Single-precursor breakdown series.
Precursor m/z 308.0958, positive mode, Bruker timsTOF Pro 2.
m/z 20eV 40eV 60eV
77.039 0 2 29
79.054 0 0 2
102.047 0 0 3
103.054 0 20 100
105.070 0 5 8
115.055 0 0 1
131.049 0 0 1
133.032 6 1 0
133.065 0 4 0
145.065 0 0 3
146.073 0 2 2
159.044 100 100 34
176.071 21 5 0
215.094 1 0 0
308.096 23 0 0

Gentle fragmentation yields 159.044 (C10H7O2+) as the main ion, while stronger fragmentation makes 103.054 (C8H7+) the main ion.
Adduct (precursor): [M+H]+
For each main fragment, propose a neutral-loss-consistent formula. 176.071 C10H10NO2+, 159.044 C10H7O2+, 103.054 C8H7+, 77.039 C6H5+
What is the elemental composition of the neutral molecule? C15H17NO4S
Structure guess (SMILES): Cc1cccc2cc(C(=O)NC3(C)CCS(=O)(=O)C3)oc12
